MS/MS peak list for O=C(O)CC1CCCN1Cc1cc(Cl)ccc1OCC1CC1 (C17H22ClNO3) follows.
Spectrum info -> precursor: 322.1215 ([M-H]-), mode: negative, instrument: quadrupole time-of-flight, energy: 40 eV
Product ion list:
111.0003:10 [C6H4Cl-];126.9954:100 [C6H4ClO-];140.0033:6 [C7H5ClO-];156.0219:3 [C7H7ClNO-];224.0844:8 [C12H15ClNO-]
Collision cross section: 178.8
